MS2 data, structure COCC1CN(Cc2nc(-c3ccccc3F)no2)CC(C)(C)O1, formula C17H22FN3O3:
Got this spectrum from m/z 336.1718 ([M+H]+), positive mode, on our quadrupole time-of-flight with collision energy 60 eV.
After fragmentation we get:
98.097 100 C6H12N+
84.081 65 C5H10N+
172.134 49 C9H18NO2+
85.089 35 C5H11N+
140.108 16 C8H14NO+
114.092 15 C6H12NO+
127.100 13 C7H13NO+
88.076 12 C4H10NO+
96.081 11 C6H10N+
70.065 10 C4H8N+
112.076 10 C6H10NO+
87.044 9 C4H7O2+
82.065 9 C5H8N+
84.045 9 C4H6NO+
122.096 8 C8H12N+
149.051 8 C8H6FN2+
110.097 8 C7H12N+
108.081 7 C7H10N+
86.097 7 C5H12N+
100.076 6 C5H10NO+
Ion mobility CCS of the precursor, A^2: 176.5
